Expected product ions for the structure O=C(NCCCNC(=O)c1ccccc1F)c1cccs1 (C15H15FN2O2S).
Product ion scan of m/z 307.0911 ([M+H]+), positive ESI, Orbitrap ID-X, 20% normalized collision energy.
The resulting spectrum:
strong (>30%): 110.9897 [C5H3OS+] 168.0476 [C8H10NOS+] 179.0977 [C10H12FN2+] 180.0817 [C10H11FNO+] 307.0909 [C15H16FN2O2S+]
medium (5-30%): 123.0238 [C7H4FO+] 167.0636 [C8H11N2S+] 223.0874 [C11H12FN2O2+]
